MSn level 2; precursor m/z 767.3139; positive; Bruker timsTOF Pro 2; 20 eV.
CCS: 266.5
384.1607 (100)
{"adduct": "[2M+H]+", "formula": "C18H21N7OS", "fragments": "384.1607 C18H22N7OS+", "rdbe": "12"}
